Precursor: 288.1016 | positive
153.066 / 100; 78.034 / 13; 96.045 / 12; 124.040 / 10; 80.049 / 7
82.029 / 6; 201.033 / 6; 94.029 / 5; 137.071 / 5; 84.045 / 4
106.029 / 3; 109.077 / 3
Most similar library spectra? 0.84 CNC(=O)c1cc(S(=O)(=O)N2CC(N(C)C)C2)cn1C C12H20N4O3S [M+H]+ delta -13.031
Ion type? [M+H]+
Neutral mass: 287.0940
What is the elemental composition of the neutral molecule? C11H17N3O4S
SMILES: CNC(=O)c1cc(S(=O)(=O)N2CC(OC)C2)cn1C
Instrument: Bruker timsTOF Pro 2
Which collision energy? 40 eV
Collision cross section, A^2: 165.7
